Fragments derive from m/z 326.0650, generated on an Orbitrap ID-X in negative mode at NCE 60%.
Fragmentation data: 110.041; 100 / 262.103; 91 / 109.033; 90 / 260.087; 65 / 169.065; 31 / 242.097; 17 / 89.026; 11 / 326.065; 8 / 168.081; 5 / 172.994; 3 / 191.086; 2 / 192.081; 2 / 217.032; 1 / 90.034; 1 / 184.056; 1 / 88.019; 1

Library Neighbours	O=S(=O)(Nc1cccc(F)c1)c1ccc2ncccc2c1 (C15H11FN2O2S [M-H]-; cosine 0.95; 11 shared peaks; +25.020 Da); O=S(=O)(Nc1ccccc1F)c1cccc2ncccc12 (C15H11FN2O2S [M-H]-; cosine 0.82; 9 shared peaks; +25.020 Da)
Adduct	[M-H]-
Neutral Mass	327.0729
Formula	C18H14FNO2S
Fragments	110.041 C6H5FN-; 89.026 C6H3N-
Groups	aniline nitrogen; sulfonamide; benzene ring; aryl fluoride
Smiles	O=S(=O)(Nc1cccc(F)c1)c1ccc(-c2ccccc2)cc1
